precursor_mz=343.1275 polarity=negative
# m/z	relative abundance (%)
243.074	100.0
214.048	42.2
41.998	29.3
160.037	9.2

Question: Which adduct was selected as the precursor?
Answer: [M-H]-
Question: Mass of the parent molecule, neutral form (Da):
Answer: 344.1348
Question: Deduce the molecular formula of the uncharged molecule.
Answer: C16H19F3N2O3
Question: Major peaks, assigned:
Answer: 41.998 CNO-
Question: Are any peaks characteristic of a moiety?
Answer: 41.998 = cyanate
Question: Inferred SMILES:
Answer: CC(C)(C)OC(=O)N1CC(C(=O)Nc2cccc(C(F)(F)F)c2)C1
Question: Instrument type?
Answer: Orbitrap ID-X
Question: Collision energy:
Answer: NCE 45
